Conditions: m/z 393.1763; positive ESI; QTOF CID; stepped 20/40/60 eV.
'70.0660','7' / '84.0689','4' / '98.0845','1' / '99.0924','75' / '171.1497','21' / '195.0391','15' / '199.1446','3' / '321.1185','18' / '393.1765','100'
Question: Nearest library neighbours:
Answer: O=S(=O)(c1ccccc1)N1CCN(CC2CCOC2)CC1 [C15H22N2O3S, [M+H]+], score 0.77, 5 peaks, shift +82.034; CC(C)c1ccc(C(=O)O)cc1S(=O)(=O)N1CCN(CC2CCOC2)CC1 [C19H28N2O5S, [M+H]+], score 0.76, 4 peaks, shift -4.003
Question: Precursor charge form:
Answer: [M+H]+
Question: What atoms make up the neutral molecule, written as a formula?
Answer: C19H25FN4O2S
Question: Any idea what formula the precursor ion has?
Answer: C19H26FN4O2S+
Question: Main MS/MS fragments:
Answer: 321.1185 C15H18FN4OS+; 171.1497 C9H19N2O+; 99.0924 C5H11N2+
Question: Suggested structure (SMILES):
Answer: CC(C)(CO)N1CCN(CC(=O)Nc2nc(-c3ccc(F)cc3)cs2)CC1
